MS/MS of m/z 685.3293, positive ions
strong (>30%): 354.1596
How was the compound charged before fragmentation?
[2M+Na]+
Exact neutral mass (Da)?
331.1696
Give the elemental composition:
C18H22FN3O2
Instrument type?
Bruker timsTOF Pro 2
CE:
40 eV
CCS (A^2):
260.9
